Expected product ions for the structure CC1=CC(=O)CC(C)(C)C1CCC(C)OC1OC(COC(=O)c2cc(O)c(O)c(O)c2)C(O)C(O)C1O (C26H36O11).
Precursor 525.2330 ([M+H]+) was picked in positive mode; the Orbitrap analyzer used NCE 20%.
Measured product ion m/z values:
**+++ (> 30 %)** 211.170,153.019
**++ (5–30 %)** 315.072,297.061,193.159,175.149,171.029,135.117,119.086,109.101
**+ (≤ 5 %)** 145.050
